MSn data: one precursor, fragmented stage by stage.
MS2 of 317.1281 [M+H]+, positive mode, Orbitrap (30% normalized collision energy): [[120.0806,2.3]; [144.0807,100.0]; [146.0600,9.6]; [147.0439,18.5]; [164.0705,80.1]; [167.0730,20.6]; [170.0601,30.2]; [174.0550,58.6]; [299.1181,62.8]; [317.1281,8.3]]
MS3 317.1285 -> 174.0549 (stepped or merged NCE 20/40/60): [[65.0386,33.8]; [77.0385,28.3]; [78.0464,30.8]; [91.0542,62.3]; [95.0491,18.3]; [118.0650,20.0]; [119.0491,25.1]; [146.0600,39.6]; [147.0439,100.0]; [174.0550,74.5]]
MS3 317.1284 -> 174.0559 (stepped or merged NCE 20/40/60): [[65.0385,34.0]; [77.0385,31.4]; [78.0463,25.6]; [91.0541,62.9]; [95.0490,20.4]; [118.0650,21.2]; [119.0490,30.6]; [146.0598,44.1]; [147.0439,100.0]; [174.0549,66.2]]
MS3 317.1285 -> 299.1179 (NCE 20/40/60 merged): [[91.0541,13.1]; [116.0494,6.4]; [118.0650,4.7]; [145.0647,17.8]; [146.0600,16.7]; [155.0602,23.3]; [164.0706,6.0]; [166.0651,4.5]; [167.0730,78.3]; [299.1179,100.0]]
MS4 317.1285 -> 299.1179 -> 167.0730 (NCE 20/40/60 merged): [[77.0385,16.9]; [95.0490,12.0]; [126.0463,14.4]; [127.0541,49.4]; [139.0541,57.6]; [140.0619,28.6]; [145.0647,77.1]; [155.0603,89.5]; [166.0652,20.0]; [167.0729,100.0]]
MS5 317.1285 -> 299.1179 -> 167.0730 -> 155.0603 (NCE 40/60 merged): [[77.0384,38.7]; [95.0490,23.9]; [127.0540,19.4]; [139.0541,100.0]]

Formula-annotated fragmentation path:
C20H17N2O2+ -(C10H9N)-> C10H8NO2+
C20H17N2O2+ -(C10H9N)-> C10H8NO2+
C20H17N2O2+ -(H2O)-> C20H15N2O+ -(C8H6NO)-> C12H9N+
1. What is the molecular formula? C20H16N2O2
2. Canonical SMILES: Cc1ccc2onc(CC(=O)Nc3ccc4ccccc4c3)c2c1
